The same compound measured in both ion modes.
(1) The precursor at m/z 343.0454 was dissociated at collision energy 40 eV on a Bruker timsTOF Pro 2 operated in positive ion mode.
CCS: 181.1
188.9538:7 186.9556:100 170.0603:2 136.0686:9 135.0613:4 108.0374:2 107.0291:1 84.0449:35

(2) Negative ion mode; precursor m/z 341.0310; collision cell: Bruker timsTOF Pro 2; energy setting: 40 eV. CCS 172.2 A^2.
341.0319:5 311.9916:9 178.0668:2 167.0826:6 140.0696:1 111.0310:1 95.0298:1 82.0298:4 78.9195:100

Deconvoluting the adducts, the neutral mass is 342.0381 from 343.0454 as [M+H]+; 342.0383 from 341.0310 as [M-H]-.
Formula	C14H16BrFN2O2
Fragments	from the [M+H]+ precursor, 186.9556 C7H5BrF+, 136.0686 C9H9F+, 135.0613 C9H8F+, 84.0449 C4H6NO+
Smiles	CCC(NC(=O)C1CCC(=O)N1)c1cc(F)cc(Br)c1
